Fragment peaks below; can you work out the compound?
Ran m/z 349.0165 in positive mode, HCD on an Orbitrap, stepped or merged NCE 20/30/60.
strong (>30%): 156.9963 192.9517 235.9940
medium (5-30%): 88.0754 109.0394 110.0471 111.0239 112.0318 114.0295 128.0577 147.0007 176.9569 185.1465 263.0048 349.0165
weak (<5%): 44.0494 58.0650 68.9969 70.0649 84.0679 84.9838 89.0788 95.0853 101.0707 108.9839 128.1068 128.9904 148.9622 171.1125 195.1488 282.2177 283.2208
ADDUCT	[M+H]+
FORMULA	C11H10ClFN4O4S
SMILES	O=C(O)c1cn(CCNS(=O)(=O)c2ccc(F)c(Cl)c2)nn1
